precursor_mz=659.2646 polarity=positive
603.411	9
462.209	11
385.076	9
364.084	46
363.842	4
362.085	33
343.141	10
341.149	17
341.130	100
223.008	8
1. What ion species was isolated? [2M+Na]+
2. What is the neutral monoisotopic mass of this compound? 318.1380
3. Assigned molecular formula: C17H19FN2O3
4. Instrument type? Bruker timsTOF Pro 2
5. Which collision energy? 20/40/60 eV combined
6. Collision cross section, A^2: 243.1
